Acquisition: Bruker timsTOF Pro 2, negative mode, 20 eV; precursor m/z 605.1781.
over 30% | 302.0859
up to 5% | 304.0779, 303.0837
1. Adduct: [2M-H]-
2. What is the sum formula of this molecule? C16H17NO3S
3. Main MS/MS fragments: 302.0859 C16H16NO3S-
